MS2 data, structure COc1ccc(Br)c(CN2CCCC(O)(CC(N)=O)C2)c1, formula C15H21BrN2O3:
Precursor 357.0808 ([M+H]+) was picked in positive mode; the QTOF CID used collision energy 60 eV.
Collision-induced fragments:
89.039:10[C7H5+] 90.047:19[C7H6+] 91.055:29[C7H7+] 92.062:7[C7H8+] 105.034:8[C7H5O+] 120.058:28[C8H8O+] 168.965:47[C7H6Br+] 198.976:100[C8H8BrO+]
Collision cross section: 169.8
